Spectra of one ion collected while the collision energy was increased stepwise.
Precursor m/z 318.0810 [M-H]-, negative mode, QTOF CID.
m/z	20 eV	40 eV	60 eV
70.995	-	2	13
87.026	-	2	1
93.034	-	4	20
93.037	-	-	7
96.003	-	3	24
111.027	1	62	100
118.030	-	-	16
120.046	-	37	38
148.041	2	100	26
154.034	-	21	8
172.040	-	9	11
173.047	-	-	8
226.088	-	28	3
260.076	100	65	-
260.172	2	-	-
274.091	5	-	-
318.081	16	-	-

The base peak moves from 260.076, C14H14NO2S-, at the lowest energy to 111.027, C6H7S-, at the highest.
Write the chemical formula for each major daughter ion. 260.076 C14H14NO2S-, 172.040 C10H6NO2-, 154.034 C7H8NOS-, 148.041 C8H6NO2-, 120.046 C7H6NO-, 118.030 C7H4NO-, 111.027 C6H7S-, 96.003 C5H4S-. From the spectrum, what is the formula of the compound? C16H17NO4S. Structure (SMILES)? Cc1scc(C(=O)NCc2cccc(OCC(=O)O)c2)c1C.
